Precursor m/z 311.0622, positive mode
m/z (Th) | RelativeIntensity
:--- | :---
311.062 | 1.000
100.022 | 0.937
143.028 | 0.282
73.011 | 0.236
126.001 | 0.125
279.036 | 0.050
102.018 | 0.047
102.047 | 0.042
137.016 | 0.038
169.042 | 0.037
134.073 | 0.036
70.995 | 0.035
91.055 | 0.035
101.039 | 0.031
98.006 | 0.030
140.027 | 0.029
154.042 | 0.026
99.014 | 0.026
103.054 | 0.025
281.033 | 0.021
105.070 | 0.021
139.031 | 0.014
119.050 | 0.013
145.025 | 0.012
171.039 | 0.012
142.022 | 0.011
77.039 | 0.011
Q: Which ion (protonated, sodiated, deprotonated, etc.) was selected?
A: [M+H]+
Q: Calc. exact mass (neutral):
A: 310.0543
Q: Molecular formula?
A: C14H15ClN2O2S
Q: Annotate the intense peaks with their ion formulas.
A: 279.036 C13H12ClN2OS+; 169.042 C9H10ClO+; 143.028 C5H7N2OS+; 137.016 C8H6Cl+; 126.001 C5H4NOS+; 102.047 C8H6+; 100.022 C4H6NS+; 91.055 C7H7+
Q: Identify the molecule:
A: N-[1-(4-chlorophenyl)-2-methoxyethyl]-4-methyl-1,3-thiazole-5-carboxamide
Q: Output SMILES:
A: COCC(NC(=O)c1scnc1C)c1ccc(Cl)cc1
Q: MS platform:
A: Bruker timsTOF Pro 2
Q: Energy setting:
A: stepped 20/40/60 eV
Q: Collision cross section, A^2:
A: 178.9
